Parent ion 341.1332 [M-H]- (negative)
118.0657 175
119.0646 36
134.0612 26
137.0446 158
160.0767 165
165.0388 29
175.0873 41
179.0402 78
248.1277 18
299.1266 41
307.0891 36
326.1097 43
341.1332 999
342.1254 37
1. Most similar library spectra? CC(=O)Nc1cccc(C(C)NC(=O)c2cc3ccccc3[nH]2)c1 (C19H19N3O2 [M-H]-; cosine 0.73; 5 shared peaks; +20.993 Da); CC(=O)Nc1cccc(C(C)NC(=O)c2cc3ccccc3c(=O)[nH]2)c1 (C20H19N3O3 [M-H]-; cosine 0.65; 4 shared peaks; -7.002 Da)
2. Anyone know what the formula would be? C19H22N2O2S
3. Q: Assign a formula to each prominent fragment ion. 326.1097 C18H18N2O2S-, 307.0891 C18H15N2OS-, 179.0402 C9H9NOS-, 175.0873 C10H11N2O-, 160.0767 C10H10NO-, 137.0446 C8H9S-, 118.0657 C8H8N-
4. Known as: N-[1-(3-acetamidophenyl)ethyl]-2-(5-methylthiophen-2-yl)cyclopropane-1-carboxamide
5. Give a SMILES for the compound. N(C(=O)C1CC1c1ccc(C)s1)C(C)c1cccc(NC(C)=O)c1
6. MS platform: Bruker timsTOF Pro 2
7. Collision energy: 20/40/60 eV combined
8. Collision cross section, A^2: 188.6
